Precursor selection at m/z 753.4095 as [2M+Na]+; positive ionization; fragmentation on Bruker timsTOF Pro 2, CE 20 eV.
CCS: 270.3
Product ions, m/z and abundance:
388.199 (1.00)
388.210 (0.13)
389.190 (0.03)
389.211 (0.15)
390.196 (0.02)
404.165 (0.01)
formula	C22H27N3O2
precursor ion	C44H54N6NaO4+
fragments	388.199 C22H27N3NaO2+
rdbe	11
